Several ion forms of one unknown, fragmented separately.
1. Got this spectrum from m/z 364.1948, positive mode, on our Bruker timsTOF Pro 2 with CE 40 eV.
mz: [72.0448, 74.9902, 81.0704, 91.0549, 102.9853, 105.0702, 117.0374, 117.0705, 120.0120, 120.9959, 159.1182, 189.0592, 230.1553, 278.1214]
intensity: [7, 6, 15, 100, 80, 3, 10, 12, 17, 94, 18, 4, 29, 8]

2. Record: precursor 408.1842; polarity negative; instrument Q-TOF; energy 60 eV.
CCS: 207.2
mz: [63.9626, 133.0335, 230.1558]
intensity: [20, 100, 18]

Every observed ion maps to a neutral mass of 363.1875 from 364.1948 as [M+H]+; 363.1860 from 408.1842 as [M+HCOO]-.
Formula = C20H29NO3S
Fragments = from the [M+HCOO]- precursor, 230.1558 C15H20NO-, 133.0335 C5H9O2S-, 63.9626 O2S-
Smiles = O=C(CCS(=O)(=O)C1CCCC1)NC1CCC(c2ccccc2)CC1
Name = 3-(cyclopentanesulfonyl)-N-(4-phenylcyclohexyl)propanamide
